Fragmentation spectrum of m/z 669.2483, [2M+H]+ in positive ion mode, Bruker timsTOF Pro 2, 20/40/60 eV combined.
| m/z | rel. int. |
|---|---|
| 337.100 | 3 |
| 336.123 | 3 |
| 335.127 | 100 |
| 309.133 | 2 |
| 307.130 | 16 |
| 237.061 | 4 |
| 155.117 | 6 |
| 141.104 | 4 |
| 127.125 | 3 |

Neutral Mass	334.1197
Formula	C16H19ClN4O2
Fragments	335.127 C16H20ClN4O2+; 155.117 C8H15N2O+; 141.104 C7H13N2O+
Smiles	n1c(CN2CCN(C(C)C)C(=O)C2)[nH]c(=O)c2cc(Cl)ccc12
